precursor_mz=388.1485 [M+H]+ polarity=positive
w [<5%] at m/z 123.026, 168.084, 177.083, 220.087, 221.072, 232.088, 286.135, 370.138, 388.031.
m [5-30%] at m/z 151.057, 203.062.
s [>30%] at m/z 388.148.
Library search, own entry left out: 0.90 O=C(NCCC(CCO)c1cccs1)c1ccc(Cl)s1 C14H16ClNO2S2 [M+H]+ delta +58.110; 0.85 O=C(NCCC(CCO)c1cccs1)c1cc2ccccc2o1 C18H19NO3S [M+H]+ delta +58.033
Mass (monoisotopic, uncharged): 387.1417
Chemical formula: C20H22FN3O2S
What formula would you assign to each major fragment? 370.138 C20H21FN3OS+; 203.062 C11H8FN2O+; 151.057 C9H11S+
Substructures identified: amide, alcohol, benzene ring, thiophene, pyrazole, aryl fluoride
Connectivity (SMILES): Cn1nc(-c2ccc(F)cc2)cc1C(=O)NCCC(CCO)c1cccs1
Instrument: Orbitrap ID-X
Collision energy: NCE 20%
